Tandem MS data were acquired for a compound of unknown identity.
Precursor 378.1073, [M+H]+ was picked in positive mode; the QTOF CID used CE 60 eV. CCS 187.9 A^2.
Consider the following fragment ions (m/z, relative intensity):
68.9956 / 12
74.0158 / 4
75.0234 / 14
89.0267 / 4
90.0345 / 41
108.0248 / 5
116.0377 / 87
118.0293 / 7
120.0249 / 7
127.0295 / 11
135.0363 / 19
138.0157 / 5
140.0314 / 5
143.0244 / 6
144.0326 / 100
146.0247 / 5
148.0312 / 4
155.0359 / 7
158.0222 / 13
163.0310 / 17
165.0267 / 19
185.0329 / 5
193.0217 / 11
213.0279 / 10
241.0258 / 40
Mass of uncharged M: 377.0987. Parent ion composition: C18H15F3N3O3+. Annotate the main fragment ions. 213.0279 C9H4F3N2O+, 185.0329 C8H4F3N2+, 143.0244 C8H3N2O+, 127.0295 C8H3N2+, 118.0293 C7H4NO+, 75.0234 C6H3+, 68.9956 CF3+. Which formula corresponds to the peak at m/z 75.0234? C6H3+. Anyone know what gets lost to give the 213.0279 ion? C9H11NO2. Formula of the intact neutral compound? C18H14F3N3O3. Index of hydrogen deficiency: 12. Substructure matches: amide, methoxy, benzene ring, trifluoromethyl. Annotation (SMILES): COc1ccc(C)cc1NC(=O)c1ccc(-c2noc(C(F)(F)F)n2)cc1.
